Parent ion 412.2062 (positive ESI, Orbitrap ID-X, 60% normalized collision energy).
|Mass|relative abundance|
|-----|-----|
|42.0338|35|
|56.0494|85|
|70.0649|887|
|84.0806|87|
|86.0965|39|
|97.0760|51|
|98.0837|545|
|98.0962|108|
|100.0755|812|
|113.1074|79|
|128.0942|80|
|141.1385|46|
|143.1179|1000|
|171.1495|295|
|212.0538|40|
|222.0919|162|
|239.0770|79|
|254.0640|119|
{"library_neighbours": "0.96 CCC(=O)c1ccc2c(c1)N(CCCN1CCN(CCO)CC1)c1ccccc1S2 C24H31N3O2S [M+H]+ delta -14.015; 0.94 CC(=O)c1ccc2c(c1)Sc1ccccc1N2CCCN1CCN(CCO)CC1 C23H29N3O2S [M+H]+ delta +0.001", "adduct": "[M+H]+", "neutral_mass": "411.1980", "formula": "C23H29N3O2S", "class": "Benzothiazines / Phenothiazines", "name": "Acetophenazine", "smiles": "CC(=O)c1ccc2c(c1)N(CCCN1CCN(CCO)CC1)c1ccccc1S2"}
